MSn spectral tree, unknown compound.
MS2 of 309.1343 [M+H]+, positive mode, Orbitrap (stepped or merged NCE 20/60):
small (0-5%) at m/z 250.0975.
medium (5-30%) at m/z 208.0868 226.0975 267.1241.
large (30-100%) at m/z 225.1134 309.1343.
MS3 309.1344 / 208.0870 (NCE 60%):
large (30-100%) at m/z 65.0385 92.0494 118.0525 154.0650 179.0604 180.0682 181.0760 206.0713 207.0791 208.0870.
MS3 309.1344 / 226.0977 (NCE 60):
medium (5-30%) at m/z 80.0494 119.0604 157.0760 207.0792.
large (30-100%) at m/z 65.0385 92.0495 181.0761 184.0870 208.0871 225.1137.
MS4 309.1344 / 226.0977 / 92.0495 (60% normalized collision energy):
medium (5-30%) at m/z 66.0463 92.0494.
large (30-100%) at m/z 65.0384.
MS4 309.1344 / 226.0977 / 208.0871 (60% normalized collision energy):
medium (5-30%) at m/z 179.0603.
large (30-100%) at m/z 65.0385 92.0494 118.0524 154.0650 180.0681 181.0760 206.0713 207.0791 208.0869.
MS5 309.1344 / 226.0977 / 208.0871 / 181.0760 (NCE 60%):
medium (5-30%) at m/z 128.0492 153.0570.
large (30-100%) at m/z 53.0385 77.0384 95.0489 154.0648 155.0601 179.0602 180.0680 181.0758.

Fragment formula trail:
C17H17N4O2+, minus C4H7NO2 gives C13H10N3+
- Give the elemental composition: C17H16N4O2
- Compound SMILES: CC(=O)Nc1cc(NC(C)=O)cc(-c2nc3ccccc3[nH]2)c1
